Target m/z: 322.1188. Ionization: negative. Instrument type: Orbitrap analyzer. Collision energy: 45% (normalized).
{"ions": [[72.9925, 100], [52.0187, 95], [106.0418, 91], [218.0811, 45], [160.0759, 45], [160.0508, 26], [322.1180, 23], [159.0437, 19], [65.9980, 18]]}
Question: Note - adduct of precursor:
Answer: [M-H]-
Question: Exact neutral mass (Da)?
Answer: 323.1270
Question: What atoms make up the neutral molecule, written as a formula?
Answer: C18H17N3O3
Question: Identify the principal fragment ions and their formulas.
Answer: 160.0759 C10H10NO-, 160.0508 C8H6N3O-, 52.0187 C3H2N-
Question: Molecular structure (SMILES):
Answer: COc1ccccc1CCC(=O)Nc1cc(-c2cccnc2)no1
Question: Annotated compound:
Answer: 3-(2-METHOXYPHENYL)-N-[3-(PYRIDIN-3-YL)-1,2-OXAZOL-5-YL]PROPANAMIDE
